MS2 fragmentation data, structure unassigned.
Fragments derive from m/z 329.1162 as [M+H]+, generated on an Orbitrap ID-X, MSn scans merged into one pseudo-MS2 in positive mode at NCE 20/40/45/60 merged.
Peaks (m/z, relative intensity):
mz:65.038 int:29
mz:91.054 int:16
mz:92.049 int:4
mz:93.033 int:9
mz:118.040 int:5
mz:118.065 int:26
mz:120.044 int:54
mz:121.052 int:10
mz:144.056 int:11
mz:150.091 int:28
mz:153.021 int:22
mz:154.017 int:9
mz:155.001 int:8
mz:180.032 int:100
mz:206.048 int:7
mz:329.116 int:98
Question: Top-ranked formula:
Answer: C17H17ClN4O
Question: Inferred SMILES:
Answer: COc1ccccc1N1CCN(c2ncc(C#N)cc2Cl)CC1
Question: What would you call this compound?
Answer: 5-chloro-6-[4-(2-methoxyphenyl)piperazin-1-yl]pyridine-3-carbonitrile
